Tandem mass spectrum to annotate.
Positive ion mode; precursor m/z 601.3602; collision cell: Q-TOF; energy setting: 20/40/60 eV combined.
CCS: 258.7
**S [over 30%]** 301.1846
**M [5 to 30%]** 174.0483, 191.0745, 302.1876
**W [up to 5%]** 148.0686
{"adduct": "[2M+H]+", "formula": "C14H22F2N4O", "smiles": "CC1(C)CCC(NC(=O)Nc2cnn(CC(F)F)c2)CC1"}
